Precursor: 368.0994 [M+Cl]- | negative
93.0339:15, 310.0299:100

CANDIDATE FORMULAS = C14H18F3N3O3 (-0.1 ppm), C19H21ClFNO (+1.3 ppm), C17H20FN3OS (-3.3 ppm), C22H20ClN (+4.7 ppm), C11H20ClN7O3 (-4.9 ppm); 26 CHNOPSFCl formulas within 5 ppm
FORMULA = C14H18F3N3O3
PRECURSOR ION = C14H18ClF3N3O3-
SMILES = CC(C(=O)NCC1CCOCC1)n1nc(C(F)(F)F)ccc1=O
INSTRUMENT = Orbitrap ID-X
COLLISION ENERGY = NCE 20%
